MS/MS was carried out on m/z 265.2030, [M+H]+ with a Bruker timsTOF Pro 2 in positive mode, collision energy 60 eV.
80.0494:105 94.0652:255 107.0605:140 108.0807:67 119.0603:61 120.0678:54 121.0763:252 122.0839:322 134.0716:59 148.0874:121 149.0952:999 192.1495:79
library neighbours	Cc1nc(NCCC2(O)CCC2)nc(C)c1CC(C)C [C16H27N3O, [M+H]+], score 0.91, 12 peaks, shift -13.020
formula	C14H24N4O
rdbe	5
name	2-{[4,6-dimethyl-5-(2-methylpropyl)pyrimidin-2-yl]amino}-N-ethylacetamide
smiles	CCNC(=O)CNc1nc(C)c(CC(C)C)c(C)n1
